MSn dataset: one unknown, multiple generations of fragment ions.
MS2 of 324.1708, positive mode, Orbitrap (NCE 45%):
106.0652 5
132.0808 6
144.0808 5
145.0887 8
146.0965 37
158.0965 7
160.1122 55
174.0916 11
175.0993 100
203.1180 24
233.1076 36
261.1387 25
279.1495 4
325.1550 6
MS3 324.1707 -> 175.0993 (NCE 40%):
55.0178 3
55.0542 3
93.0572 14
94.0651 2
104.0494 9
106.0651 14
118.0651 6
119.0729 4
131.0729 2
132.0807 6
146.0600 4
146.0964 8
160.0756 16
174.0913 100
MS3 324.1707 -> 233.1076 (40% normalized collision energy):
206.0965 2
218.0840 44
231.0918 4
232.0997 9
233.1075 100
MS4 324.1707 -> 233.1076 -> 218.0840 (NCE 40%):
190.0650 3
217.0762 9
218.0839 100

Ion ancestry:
C19H22N3O2+ -(C8H9N2O)-> C11H13NO+
C19H22N3O2+ -(C3H9NO2)-> C16H13N2+ -(CH3)-> C15H10N2+
Identify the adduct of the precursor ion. [M+H]+
Chemical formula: C19H21N3O2
Assigned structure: c1ccccc1N1CCCC(Nc2ccc(C)c(C(N)=O)c2)C1=O
